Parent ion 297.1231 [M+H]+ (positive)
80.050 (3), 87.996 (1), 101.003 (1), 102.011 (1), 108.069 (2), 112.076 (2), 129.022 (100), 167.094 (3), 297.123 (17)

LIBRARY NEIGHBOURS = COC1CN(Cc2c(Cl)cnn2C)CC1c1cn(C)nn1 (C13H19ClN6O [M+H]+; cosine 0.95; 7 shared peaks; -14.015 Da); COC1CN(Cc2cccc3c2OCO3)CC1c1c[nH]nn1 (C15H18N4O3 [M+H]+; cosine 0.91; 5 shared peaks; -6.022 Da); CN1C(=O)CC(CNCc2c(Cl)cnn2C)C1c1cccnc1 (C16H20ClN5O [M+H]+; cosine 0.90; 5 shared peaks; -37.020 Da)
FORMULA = C12H17ClN6O
GROUPS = methoxy, tertiary amine, pyrrolidine, pyrazole, aryl chloride
SMILES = COC1CN(Cc2c(Cl)cnn2C)CC1c1c[nH]nn1
NAME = 4-[(3S,4S)-1-[(4-chloro-1-methyl-1H-pyrazol-5-yl)methyl]-4-methoxypyrrolidin-3-yl]-1H-1,2,3-triazole
INSTRUMENT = Bruker timsTOF Pro 2
COLLISION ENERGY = 20/40/60 eV combined
CCS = 164.4
